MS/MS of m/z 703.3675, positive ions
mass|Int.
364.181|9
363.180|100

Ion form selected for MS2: [2M+Na]+
Elemental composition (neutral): C19H24N4O2
MS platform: Bruker timsTOF Pro 2
CE: 20 eV
Collision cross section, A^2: 268.6
